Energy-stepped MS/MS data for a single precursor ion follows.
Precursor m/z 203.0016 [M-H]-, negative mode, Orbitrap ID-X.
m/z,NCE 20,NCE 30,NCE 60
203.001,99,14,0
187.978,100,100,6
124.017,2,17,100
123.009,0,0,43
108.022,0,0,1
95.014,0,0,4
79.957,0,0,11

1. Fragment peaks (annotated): 187.978 C6H4O5S-, 79.957 O3S-
2. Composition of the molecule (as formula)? C7H8O5S
3. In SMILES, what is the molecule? COc1cc(S(=O)(=O)O)ccc1O
4. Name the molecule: 4-hydroxy-3-methoxybenzenesulfonic acid
